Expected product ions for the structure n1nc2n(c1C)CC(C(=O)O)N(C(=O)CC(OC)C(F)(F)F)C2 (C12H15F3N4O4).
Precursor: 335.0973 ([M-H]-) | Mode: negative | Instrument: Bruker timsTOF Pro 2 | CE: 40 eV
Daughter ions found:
MZ = [164.033, 144.026, 137.083, 124.021, 122.025, 104.014, 95.012, 78.035]
abundance = [46, 48, 33, 100, 20, 13, 15, 18]
ann = ["C6H5F3NO-", "C6H4F2NO-", "C6H9N4-", "", "C6H4NO2-", "C6H2NO-", "C3H2F3-", "C5H4N-"]
CCS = 169.7
